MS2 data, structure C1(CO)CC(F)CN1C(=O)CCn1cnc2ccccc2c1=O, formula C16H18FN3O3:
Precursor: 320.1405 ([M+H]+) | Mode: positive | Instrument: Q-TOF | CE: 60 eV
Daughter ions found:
- >30%: 147.0559
- 5-30%: 102.0720, 82.0294, 82.0660, 120.0820, 130.0288, 129.0456, 80.0505, 104.0500, 156.0828
- <5%: 118.0670
